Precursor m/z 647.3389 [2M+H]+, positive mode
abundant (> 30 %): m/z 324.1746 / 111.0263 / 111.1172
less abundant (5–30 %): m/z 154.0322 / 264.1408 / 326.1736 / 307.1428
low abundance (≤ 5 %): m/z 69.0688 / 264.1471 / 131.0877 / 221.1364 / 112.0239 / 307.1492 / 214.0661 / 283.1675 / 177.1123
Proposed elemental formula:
C16H25N3O2S
Assign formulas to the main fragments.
154.0322 C7H8NOS+, 111.1172 C8H15+, 111.0263 C6H7S+
Suggested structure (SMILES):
CC1CCC(C)(NC(=O)CC(NC(N)=O)c2cccs2)CC1
MS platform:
Bruker timsTOF Pro 2
Which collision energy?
stepped 20/40/60 eV
CCS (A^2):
251.7
